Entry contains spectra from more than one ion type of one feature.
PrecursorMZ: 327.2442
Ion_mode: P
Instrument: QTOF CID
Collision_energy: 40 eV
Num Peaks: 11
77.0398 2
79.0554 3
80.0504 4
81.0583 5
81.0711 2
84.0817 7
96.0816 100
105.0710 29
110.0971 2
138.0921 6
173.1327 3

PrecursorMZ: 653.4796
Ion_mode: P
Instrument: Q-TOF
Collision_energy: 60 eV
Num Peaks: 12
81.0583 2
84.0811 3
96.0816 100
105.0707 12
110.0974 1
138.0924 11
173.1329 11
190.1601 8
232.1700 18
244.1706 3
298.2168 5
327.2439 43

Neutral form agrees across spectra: 326.2369 from 327.2442 as [M+H]+, 326.2362 from 653.4796 as [2M+H]+.
1. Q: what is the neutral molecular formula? C21H30N2O
2. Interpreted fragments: from the [2M+H]+ precursor, 327.2439 C21H31N2O+; 232.1700 C15H22NO+; 138.0924 C8H12NO+; 105.0707 C8H9+; 96.0816 C6H10N+
3. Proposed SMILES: Cc1cccc(C2(CNC(=O)C3CC34CCCNC4)CCCC2)c1
